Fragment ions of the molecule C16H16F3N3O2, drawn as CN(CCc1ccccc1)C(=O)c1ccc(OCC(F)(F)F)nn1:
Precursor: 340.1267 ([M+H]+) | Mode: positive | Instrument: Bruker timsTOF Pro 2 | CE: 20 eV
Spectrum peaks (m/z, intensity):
> 30 %	105.0705,340.1272
5–30 %	236.0649
Collision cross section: 169.4
